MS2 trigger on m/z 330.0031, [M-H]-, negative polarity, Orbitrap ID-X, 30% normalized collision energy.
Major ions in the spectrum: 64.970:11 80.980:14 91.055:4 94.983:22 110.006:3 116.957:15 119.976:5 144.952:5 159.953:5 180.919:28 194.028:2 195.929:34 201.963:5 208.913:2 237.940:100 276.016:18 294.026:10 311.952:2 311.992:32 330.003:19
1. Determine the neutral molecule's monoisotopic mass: 331.0104
2. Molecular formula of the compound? C13H14ClNO3S2
3. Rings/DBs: 7
4. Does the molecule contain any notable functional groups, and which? alcohol, sulfonamide, benzene ring, thiophene, aryl chloride
5. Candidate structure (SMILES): O=S(=O)(NCC(O)Cc1ccccc1)c1ccc(Cl)s1
